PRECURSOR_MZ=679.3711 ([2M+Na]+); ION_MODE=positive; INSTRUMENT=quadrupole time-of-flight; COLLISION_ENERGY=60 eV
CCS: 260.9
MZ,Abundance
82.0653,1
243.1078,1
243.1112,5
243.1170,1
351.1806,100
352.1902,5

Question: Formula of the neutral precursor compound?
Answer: C18H24N4O2
Question: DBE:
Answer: 9
Question: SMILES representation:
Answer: COc1ccccc1CNC(=O)C(C)N1CC(n2cc(C)cn2)C1
